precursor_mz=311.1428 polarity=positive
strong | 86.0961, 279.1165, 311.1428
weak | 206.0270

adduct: [M+H]+
formula: C15H22N2O3S
precursor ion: C15H23N2O3S+
fragments: 279.1165 C14H19N2O2S+; 206.0270 C10H8NO2S+; 86.0961 C5H12N+
smiles: c12c(sc(NC(=O)CN(CC)CC)c1C(=O)OC)CCC2
instrument: Orbitrap ID-X
collision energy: NCE 20%
